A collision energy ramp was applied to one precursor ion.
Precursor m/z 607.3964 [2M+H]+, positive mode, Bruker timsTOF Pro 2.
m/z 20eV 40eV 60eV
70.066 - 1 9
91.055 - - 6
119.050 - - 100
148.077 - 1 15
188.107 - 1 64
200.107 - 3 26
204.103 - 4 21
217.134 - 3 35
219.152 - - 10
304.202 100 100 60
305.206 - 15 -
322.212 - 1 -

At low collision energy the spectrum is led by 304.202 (C17H26N3O2+); at high energy, 119.050 (C8H7O+) takes over.
FRAGMENTS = 304.202 C17H26N3O2+; 217.134 C13H17N2O+; 204.103 C12H14NO2+; 200.107 C13H14NO+; 188.107 C12H14NO+; 148.077 C9H10NO+; 119.050 C8H7O+
FORMULA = C17H25N3O2
SMILES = NCC1CCN(C(=O)c2cccc(CN3CCOCC3)c2)C1
NAME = 1-(1-{3-[(morpholin-4-yl)methyl]benzoyl}pyrrolidin-3-yl)methanamine
